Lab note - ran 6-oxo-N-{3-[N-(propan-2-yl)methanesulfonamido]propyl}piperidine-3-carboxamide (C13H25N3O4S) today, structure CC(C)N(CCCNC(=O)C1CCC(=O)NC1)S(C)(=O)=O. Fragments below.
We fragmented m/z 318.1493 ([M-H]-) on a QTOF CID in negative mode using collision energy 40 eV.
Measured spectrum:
- big peaks (>30%): 240.1735 [C12H22N3O2-], 136.0431 [C4H10NO2S-]
- mid-size peaks (5-30%): 211.1509, 211.1453 [C11H19N2O2-], 169.1336, 121.0193 [C3H7NO2S-], 105.9979 [C2H4NO2S-], 78.9849 [CH3O2S-]
Ion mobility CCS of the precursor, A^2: 176.5
